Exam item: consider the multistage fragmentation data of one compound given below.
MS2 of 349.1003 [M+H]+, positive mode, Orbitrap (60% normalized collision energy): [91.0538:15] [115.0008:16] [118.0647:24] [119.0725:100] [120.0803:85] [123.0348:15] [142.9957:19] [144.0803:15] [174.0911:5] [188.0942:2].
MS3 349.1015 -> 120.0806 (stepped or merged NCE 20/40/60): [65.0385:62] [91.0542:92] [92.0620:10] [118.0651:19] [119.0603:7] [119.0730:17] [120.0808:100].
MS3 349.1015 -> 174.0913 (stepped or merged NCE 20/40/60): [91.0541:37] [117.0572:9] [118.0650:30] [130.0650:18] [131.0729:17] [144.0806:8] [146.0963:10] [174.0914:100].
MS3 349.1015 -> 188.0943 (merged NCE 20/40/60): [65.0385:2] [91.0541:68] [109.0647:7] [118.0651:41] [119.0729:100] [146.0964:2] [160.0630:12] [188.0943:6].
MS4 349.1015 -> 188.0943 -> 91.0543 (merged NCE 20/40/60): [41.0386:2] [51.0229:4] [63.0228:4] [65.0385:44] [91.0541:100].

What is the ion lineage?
C17H18FN2O3S+ -(C9H8FNO3S)-> C8H10N+
C17H18FN2O3S+ -(C6H6FNO2S)-> C11H12NO+
C17H18FN2O3S+ -(C6H6FO2S)-> C11H12N2O+ -(C4H5N2O)-> C7H7+
- Determine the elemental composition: C17H17FN2O3S
- SMILES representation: c1(C)ccc(N2CCC(NS(=O)(=O)c3cccc(F)c3)C2=O)cc1
- Identify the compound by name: 3-FLUORO-N-[1-(4-METHYLPHENYL)-2-OXOPYRROLIDIN-3-YL]BENZENE-1-SULFONAMIDE
